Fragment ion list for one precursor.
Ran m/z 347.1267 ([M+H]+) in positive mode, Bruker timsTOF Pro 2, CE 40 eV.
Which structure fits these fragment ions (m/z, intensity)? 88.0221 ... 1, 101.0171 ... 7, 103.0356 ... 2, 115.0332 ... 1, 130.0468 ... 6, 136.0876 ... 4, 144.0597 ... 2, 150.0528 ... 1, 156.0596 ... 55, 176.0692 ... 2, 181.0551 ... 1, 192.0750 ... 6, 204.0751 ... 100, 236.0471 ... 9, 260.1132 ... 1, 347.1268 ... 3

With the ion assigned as [M+H]+, the free molecule has mass 347.1267 - 1.0073 = 346.1194.
Note: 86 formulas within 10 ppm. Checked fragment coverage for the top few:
C10H18F4N6OS -1.4 ppm, 100%
C13H17F3N6S +1.9 ppm, 100%
C11H19F4N4O2P +3.6 ppm, 99%
C10H16ClFN10O +3.8 ppm, 99%
Fragment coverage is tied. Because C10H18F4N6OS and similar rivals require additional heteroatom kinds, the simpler C13H17F3N6S is chosen (+1.9 ppm; RDBE 7).
Interpretation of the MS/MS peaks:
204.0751 C8H9F3N3+, loss of C5H9N3S
192.0750 C7H9F3N3+, loss of C6H9N3S
156.0596 C6H10N3S+, loss of C7H8F3N3
136.0876 C7H10N3+, loss of C6H8F3N3S
101.0171 C3H5N2S+, loss of C10H13F3N4
Confirmed: CCc1nsc(N(C)Cc2nnc3n2CC(C(F)(F)F)CC3)n1 (C13H17F3N6S).
